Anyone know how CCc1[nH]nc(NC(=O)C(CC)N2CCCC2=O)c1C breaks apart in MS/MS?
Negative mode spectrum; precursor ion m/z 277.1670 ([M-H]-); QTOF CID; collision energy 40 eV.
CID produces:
84.0453 (14), 124.0882 (100), 135.0433 (5), 150.0676 (68), 277.1682 (6)
